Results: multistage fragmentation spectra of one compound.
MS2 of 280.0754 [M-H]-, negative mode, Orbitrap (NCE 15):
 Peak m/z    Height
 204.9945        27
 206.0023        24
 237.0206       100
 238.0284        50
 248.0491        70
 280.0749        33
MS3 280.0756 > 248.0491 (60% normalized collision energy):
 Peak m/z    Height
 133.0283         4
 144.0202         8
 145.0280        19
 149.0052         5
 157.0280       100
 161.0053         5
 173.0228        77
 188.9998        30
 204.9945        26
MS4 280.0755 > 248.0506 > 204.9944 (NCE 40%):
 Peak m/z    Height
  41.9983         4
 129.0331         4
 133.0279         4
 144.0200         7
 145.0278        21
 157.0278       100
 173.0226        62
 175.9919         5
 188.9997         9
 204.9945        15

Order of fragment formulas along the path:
C12H14N3O3S- -(CH4O)-> C11H10N3O2S- -(C3H7)-> C8H3N3O2S-
1. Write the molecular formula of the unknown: C12H15N3O3S
2. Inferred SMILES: CCC[S+]([O-])c1ccc2nc(NC(=O)OC)[nH]c2c1
3. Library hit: Ricobendazole
